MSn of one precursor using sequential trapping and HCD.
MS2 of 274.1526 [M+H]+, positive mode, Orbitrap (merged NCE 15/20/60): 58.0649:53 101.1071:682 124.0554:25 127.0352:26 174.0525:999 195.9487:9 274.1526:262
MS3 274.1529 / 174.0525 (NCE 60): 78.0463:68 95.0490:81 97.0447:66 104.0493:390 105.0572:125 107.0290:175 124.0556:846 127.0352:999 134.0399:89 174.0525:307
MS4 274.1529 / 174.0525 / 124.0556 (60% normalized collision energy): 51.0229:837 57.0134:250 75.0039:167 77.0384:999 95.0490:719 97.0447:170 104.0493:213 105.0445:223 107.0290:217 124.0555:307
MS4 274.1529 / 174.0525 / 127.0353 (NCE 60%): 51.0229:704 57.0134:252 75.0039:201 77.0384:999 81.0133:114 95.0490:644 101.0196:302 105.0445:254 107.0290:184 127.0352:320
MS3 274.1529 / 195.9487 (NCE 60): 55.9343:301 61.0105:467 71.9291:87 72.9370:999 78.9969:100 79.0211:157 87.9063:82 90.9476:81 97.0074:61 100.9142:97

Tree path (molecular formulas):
C13H19F3N3+, minus C5H12N2 gives C8H7F3N+, minus CF2 gives C7H7FN+
C13H19F3N3+, minus C5H12N2 gives C8H7F3N+, minus CH2FN gives C7H5F2+
formula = C13H18F3N3
smiles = CN1CCN(Cc2ccc(N)cc2C(F)(F)F)CC1
